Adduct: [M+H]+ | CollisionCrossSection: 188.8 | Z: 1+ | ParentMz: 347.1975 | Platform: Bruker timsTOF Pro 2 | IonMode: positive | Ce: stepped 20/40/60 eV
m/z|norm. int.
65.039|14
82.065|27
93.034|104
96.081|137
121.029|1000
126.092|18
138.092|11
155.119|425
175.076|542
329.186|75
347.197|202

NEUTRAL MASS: 346.1893
PRECURSOR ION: C19H27N2O4+
FRAGMENTS: 175.076 C11H11O2+; 155.119 C8H15N2O+; 121.029 C7H5O2+; 96.081 C6H10N+; 93.034 C6H5O+
FORMULA: C19H26N2O4
RDBE: 8
GROUPS: amide, alcohol, benzene ring, piperidine
SMILES: CNC(=O)CC1(O)CCCN(C(=O)c2ccc(OC3CCC3)cc2)C1
